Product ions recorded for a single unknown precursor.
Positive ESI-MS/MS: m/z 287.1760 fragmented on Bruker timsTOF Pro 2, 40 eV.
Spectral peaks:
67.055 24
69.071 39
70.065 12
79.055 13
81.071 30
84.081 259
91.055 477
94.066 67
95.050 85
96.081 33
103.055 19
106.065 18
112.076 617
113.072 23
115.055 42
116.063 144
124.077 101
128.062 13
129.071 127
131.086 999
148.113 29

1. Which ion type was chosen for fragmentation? [M+H]+
2. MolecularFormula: C17H22N2O2
3. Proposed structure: O=C1CCCCC(C(=O)N2CCC2Cc2ccccc2)N1
